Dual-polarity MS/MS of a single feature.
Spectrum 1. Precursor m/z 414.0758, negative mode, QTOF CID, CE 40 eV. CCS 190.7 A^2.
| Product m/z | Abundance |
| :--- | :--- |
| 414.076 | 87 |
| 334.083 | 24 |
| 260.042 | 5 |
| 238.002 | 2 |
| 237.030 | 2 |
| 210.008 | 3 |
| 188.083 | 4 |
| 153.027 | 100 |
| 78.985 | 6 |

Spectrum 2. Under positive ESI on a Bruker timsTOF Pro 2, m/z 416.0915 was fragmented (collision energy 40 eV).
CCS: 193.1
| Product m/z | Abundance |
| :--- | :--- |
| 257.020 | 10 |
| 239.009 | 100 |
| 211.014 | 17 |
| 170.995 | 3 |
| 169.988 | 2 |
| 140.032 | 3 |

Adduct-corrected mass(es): 415.0831 from 414.0758 as [M-H]-, 415.0842 from 416.0915 as [M+H]+.
What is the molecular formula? C17H19F2N3O3S2
Fragment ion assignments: from the [M-H]- precursor, 334.083 C16H14F2N3OS-, 78.985 CH3O2S-
What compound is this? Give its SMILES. CS(=O)(=O)CC1CCN(C(=O)c2csc(Nc3cc(F)cc(F)c3)n2)CC1
